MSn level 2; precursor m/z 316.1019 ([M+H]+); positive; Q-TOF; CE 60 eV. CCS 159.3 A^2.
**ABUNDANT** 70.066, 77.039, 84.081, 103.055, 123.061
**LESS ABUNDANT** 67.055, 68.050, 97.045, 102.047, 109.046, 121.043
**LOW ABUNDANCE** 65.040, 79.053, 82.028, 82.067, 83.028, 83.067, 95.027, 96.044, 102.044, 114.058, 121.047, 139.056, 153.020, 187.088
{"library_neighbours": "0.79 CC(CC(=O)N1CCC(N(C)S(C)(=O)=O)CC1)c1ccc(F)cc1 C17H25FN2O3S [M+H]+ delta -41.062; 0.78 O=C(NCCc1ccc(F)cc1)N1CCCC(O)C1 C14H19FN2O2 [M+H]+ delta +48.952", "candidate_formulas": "C13H16F2N3O2P (-0.6 ppm), C14H18FNO4S (+1.8 ppm), C9H22ClN5OS2 (-2.6 ppm), C15H11F2N5O (+4.6 ppm), C11H20Cl2FN3O2 (+9.4 ppm); 47 CHNOPSFCl formulas within 10 ppm", "formula": "C14H18FNO4S", "fragments": "103.055 C8H7+, 84.081 C5H10N+, 77.039 C6H5+, 70.066 C4H8N+, 68.050 C4H6N+", "smiles": "Cc1cc(F)cc(C)c1S(=O)(=O)N(CCC(=O)O)C1CC1", "name": "3-(N-cyclopropyl-4-fluoro-2,6-dimethylbenzenesulfonamido)propanoic acid"}
